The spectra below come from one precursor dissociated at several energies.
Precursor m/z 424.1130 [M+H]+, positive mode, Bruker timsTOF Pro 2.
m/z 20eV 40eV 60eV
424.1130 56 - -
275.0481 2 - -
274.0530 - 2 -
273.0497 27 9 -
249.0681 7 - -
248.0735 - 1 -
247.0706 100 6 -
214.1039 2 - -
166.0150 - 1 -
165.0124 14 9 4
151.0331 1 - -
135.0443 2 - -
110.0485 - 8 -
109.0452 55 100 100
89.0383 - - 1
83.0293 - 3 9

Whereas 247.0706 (C13H12FN2S+) is the most intense fragment under gentle conditions, 109.0452 (C7H6F+) prevails under harsh ones.
{"formula": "C22H18FN3O3S", "smiles": "OC(=O)C(NC(=O)c1cc2c(C)nn(Cc3ccc(F)cc3)c2s1)c1ccccc1"}
